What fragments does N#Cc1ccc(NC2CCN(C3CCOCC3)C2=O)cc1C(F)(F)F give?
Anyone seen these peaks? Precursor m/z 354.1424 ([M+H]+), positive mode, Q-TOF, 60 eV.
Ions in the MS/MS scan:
above 30% of base peak	70.0658 [C4H8N+], 197.0326 [C9H4F3N2+], 170.0220 [C8H3F3N+], 213.0636 [C10H8F3N2+], 225.0639 [C11H8F3N2+], 124.0769
5-30%	67.0556 [C5H7+], 173.0519, 155.0608 [C10H7N2+], 205.0573 [C11H7F2N2+], 193.0570 [C10H7F2N2+], 85.0653 [C5H9O+], 114.0925 [C6H12NO+], 142.0533, 84.0812 [C5H10N+], 199.0473 [C9H6F3N2+]
